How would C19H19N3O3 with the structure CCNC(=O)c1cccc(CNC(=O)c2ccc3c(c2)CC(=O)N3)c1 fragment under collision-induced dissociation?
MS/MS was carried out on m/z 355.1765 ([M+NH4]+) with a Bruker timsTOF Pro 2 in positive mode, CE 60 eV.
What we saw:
strong (>30%): 91.055 160.040
medium (5-30%): 91.060 104.050 119.049 132.047 132.050 133.048 160.073
CCS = 194.6
